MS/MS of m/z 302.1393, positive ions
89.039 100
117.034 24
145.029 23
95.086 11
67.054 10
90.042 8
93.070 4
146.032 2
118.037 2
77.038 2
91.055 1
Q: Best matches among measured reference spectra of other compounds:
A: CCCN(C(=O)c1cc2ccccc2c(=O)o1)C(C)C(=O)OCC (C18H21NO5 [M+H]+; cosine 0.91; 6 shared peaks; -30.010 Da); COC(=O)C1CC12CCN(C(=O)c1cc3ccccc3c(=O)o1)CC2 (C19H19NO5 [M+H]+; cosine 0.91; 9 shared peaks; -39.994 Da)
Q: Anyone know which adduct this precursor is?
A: [M+H]+
Q: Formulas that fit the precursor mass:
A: C12H22F3NO2S (-1.0 ppm), C17H19NO4 (+2.0 ppm), C11H21F2NO6 (-5.5 ppm), C10H24NO7P (+9.9 ppm); 32 CHNOPSFCl formulas within 10 ppm
Q: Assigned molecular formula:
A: C17H19NO4
Q: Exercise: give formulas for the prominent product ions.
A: 145.029 C9H5O2+, 117.034 C8H5O+, 95.086 C7H11+
Q: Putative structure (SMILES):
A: O=C(NCC1CCCC(O)C1)c1cc2ccccc2c(=O)o1
Q: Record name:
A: N-[(3-hydroxycyclohexyl)methyl]-1-oxo-1H-isochromene-3-carboxamide
Q: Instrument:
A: Bruker timsTOF Pro 2
Q: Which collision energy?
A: 60 eV
Q: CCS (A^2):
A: 172.9
